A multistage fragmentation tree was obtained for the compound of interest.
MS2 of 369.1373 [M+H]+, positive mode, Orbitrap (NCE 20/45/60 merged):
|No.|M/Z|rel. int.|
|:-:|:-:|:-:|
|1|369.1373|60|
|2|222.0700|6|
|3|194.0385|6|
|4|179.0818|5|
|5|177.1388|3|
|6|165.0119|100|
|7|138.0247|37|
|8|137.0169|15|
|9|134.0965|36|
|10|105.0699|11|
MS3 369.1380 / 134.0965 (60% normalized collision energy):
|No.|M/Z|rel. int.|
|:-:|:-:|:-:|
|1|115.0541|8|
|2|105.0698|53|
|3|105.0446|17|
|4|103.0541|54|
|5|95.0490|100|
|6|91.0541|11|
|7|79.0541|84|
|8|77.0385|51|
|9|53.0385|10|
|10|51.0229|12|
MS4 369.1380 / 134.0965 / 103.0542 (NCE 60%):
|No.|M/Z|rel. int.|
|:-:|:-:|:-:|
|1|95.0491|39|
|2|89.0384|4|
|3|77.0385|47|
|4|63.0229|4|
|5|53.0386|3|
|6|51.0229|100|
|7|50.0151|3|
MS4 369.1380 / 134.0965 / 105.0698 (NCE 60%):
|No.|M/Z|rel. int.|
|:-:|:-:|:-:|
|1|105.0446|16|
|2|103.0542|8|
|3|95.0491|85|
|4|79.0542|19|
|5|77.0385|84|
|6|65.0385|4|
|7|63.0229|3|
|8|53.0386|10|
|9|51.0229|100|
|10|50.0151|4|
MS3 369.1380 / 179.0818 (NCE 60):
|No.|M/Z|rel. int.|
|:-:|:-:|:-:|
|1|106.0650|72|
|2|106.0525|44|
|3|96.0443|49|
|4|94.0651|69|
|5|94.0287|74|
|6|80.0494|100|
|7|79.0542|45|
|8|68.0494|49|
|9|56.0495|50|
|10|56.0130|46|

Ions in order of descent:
C19H21N4O2S+, minus C10H9N3O2S gives C9H12N+, minus CH5N gives C8H7+
C19H21N4O2S+, minus C10H9N3O2S gives C9H12N+, minus CH3N gives C8H9+
formula	C19H20N4O2S
smiles	O=C1NCCCN(C(=O)Cc2csc3nccn23)C1Cc1ccccc1
